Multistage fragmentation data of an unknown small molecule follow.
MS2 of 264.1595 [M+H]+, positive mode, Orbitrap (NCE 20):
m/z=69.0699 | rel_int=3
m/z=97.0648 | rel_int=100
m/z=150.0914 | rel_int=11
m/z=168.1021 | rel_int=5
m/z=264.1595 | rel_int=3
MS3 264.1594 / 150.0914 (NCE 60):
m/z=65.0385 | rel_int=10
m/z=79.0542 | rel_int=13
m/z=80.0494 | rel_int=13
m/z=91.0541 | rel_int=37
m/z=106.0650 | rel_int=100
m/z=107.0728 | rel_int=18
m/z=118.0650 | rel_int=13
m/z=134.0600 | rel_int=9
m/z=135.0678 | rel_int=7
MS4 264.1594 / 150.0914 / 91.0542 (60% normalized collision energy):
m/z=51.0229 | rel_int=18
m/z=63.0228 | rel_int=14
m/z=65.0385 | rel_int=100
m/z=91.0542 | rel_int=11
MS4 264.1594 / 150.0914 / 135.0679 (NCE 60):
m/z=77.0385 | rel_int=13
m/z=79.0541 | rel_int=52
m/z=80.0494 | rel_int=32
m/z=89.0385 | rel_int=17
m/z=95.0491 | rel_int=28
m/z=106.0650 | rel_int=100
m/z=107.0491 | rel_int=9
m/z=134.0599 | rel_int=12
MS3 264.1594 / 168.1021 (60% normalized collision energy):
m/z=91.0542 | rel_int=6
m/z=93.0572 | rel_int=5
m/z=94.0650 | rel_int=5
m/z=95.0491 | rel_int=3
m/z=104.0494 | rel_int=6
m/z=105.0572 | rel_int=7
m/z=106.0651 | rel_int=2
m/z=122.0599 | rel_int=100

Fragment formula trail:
C15H22NO3+, minus C6H10O2 gives C9H12NO+, minus C2H5NO gives C7H7+
C15H22NO3+, minus C6H10O2 gives C9H12NO+, minus CH3 gives C8H9NO+
C15H22NO3+, minus C6H8O gives C9H14NO2+
1. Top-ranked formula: C15H21NO3
2. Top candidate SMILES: COc1cc(CCO)ccc1NC(=O)C1CC1(C)C
